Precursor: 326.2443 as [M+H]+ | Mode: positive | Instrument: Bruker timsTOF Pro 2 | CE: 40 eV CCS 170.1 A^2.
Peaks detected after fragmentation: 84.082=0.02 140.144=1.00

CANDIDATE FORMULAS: C17H31N3O3 (+1.5 ppm), C14H32FN3O4 (-2.0 ppm), C15H28FN7 (-6.1 ppm); 13 CHNOPSFCl formulas within 10 ppm
FORMULA: C17H31N3O3
FRAGMENTS: 140.144 C9H18N+
SMILES: COC(=O)N1CCCN(C(=O)C(C(C)C)N2CCCCC2)CC1
NAME: methyl 4-[3-methyl-2-(piperidin-1-yl)butanoyl]-1,4-diazepane-1-carboxylate
